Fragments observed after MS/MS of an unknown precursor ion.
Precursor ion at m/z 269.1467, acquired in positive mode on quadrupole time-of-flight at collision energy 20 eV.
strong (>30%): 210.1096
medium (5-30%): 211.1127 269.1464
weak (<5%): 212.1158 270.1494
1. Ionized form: [M+H]+
2. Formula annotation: C14H18F2N2O
3. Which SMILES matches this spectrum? NC(=O)CC1CCCCN1Cc1c(F)cccc1F
